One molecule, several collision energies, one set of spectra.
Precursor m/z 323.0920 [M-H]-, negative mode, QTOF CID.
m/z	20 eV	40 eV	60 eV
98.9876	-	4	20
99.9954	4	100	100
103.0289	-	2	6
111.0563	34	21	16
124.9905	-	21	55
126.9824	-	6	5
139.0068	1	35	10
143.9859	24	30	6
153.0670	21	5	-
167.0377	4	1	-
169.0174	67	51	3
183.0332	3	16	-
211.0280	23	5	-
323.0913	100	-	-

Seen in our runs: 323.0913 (C14H16ClN4O3-) tops the low-energy scan, 99.9954 (C4H3ClN-) tops the high-energy scan.
- Formula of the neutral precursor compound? C14H17ClN4O3
- Predicted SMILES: c1(C(C)C)nnc(C2CN(C(=O)c3cc(Cl)c[nH]3)CCO2)o1
